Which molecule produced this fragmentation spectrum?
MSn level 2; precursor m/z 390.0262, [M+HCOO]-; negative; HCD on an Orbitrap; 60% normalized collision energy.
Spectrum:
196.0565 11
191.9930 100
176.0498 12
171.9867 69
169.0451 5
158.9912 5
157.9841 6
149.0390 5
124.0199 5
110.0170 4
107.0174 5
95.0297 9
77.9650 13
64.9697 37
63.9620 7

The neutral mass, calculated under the [M+HCOO]- assumption, is 390.0262 - 44.9982 = 345.0280 Da.
Taking C14H10F3NO4S from the 56 candidates at 5 ppm (-0.8 ppm error, RDBE 9).
Explained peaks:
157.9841 C6H3FO2S-, loss of C9H8F2NO4
110.0170 C6H3FO-, loss of C9H8F2NO5S
95.0297 C6H4F-, loss of C9H7F2NO6S
77.9650 NO2S-, loss of C15H11F3O4
64.9697 HO2S-, loss of C15H10F3NO4
63.9620 O2S-, loss of C15H11F3NO4
Bond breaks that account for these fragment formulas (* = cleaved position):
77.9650 *NS(*)(=O)=O
Assigned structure C(=O)(O)c1ccc(F)c(CNS(=O)(=O)c2ccc(F)cc2F)c1; molecular formula C14H10F3NO4S.
